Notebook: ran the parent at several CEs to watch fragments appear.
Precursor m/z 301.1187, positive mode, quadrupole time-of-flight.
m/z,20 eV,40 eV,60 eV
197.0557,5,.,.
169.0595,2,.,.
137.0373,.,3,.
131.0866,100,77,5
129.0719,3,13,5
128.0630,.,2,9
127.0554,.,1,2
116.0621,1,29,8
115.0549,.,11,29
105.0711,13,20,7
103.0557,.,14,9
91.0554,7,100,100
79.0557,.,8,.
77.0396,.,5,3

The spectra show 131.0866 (C10H11+) as the strongest signal at low energy, with 91.0554 (C7H7+) taking its place at high energy.
Ionized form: [M+H]+
Fragmentation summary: 131.0866 C10H11+; 129.0719 C10H9+; 116.0621 C9H8+; 115.0549 C9H7+; 105.0711 C8H9+; 103.0557 C8H7+; 91.0554 C7H7+
Best-fit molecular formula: C16H16N2O4
Output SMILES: COC(=O)c1cc(C(=O)NC2CCC2c2ccccc2)on1
